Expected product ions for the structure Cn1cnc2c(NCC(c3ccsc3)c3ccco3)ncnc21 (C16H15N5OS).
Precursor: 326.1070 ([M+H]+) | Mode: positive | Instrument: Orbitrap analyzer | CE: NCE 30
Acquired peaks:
+++ >30%:
150.0774,162.0774
++ 5-30%:
177.0370
+ <5%:
93.0335,109.0106,115.0542,149.0419,258.0809,326.1071
